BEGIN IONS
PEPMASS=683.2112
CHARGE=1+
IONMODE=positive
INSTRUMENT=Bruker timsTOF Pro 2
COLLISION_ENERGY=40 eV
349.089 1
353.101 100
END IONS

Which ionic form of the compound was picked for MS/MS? [2M+Na]+
Give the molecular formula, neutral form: C14H14F4N4O
double_bond_equivalents: 8
